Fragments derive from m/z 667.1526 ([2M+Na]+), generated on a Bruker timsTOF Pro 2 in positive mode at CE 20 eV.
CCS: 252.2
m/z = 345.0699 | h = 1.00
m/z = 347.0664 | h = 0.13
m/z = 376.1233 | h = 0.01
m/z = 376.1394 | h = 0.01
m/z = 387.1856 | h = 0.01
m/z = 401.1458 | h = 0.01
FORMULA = C15H18N2O2S2
